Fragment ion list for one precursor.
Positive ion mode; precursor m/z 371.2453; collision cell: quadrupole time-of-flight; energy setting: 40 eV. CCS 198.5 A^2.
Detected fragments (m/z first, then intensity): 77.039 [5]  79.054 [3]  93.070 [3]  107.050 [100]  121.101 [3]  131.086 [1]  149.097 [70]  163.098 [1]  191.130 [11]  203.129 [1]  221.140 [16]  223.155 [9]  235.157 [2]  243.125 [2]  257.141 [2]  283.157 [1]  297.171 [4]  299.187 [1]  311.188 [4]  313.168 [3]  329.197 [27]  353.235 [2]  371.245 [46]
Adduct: [M+H]+
So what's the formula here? C21H30N4O2
Structure, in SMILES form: CC(C)Oc1cccc(CN(C)c2cc(N3CCCC(CO)C3)ncn2)c1
